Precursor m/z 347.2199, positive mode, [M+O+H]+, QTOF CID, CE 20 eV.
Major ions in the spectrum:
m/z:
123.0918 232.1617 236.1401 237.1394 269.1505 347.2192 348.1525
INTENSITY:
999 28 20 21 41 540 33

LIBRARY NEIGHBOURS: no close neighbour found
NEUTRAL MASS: 330.2168
FORMULA: C17H26N6O
PRECURSOR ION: C17H27N6O2+
RDBE: 8
SMILES: CCc1nn(C)cc1CN1CC(OC)CC1c1nnc2n1CCC2
